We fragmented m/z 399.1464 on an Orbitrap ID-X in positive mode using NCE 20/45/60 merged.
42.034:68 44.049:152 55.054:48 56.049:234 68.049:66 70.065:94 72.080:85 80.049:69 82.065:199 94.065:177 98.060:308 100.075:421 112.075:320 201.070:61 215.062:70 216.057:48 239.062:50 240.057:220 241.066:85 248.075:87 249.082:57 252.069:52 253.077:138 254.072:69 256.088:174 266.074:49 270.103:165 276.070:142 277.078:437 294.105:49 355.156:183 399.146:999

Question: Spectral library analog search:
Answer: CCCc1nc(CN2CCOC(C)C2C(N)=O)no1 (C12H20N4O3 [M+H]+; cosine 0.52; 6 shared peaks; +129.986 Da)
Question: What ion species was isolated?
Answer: [M+H]+
Question: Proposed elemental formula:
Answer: C20H19FN4O4
Question: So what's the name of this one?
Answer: Finafloxacin
Question: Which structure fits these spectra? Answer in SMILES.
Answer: N#Cc1c(N2CC3NCCOC3C2)c(F)cc2c(=O)c(C(=O)O)cn(C3CC3)c12
